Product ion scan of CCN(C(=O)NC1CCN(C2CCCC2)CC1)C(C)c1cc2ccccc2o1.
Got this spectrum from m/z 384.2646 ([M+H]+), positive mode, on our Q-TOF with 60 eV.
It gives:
**abundant (>30%)** 115.055, 117.071, 145.066
**less abundant (5-30%)** 84.082, 91.055, 127.055, 127.087
**low abundance (<5%)** 152.144, 195.150
Ion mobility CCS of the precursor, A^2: 192.7
